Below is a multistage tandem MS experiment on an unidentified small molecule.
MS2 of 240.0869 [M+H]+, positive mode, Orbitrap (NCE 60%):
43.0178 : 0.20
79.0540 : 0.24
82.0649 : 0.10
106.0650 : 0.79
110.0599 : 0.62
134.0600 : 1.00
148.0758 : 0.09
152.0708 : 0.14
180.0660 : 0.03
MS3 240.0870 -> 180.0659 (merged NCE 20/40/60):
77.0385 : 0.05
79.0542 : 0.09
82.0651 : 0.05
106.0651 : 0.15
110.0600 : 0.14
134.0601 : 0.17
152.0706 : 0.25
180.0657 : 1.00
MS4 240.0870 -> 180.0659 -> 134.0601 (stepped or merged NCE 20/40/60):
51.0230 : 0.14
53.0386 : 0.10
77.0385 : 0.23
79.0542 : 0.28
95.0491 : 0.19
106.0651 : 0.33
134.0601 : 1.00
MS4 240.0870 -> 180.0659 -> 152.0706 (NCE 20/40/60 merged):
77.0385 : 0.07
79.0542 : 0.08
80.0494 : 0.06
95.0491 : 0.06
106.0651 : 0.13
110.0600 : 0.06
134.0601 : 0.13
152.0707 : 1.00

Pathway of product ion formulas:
C11H14NO5+ -(C2H4O2)-> C9H10NO3+ -(CH2O2)-> C8H8NO+
C11H14NO5+ -(C2H4O2)-> C9H10NO3+ -(CO)-> C8H10NO2+
Q: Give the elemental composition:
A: C11H13NO5
Q: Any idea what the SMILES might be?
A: CC(=O)c1[nH]cc(CCC(=O)O)c1CC(=O)O
